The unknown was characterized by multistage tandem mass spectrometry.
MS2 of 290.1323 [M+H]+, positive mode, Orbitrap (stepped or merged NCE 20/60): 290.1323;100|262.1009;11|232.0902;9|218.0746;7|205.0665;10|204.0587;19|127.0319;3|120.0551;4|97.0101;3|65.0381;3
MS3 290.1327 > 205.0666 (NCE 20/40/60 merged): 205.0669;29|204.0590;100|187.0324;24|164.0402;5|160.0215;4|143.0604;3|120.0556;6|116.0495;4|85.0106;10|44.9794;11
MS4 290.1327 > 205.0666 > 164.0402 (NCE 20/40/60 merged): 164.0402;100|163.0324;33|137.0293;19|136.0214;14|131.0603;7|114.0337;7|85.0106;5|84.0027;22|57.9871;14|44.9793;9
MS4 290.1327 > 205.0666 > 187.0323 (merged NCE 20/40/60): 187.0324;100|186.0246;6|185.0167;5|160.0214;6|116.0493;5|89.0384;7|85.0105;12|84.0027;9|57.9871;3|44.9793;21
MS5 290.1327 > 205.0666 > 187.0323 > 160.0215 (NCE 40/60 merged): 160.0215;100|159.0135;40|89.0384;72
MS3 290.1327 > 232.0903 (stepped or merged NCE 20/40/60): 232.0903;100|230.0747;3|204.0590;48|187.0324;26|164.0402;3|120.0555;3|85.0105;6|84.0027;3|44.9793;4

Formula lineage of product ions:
C15H20N3OS+ -(C5H9O)-> C10H11N3S+ -(C2H3N)-> C8H8N2S+
C15H20N3OS+ -(C5H9O)-> C10H11N3S+ -(H4N)-> C10H7N2S+ -(CHN)-> C9H6NS+
C15H20N3OS+ -(C3H6O)-> C12H14N3S+
1. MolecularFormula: C15H19N3OS
2. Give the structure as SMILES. n1c(C2CCOCC2)csc1-c1ccnc(NCC)c1
